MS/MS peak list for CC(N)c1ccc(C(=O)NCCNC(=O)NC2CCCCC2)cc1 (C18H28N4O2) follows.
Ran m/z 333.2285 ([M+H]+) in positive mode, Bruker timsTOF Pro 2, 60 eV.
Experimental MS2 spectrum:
big peaks: [77.0388 [C6H5+]; 103.0544 [C8H7+]; 105.0336 [C7H5O+]; 105.0574 [C7H7N+]; 105.0701 [C8H9+]; 131.0494 [C9H7O+]; 133.0524; 148.0757 [C9H10NO+]]
mid-size peaks: [79.0537 [C6H7+]; 119.0733 [C8H9N+]; 120.0804 [C8H10N+]; 130.0653 [C9H8N+]; 132.0806 [C9H10N+]; 133.0889 [C9H11N+]; 162.0930 [C10H12NO+]; 174.0910 [C11H12NO+]; 176.0955 [C10H12N2O+]; 191.1186 [C11H15N2O+]]
small peaks: [104.0485 [C7H6N+]; 175.0991]
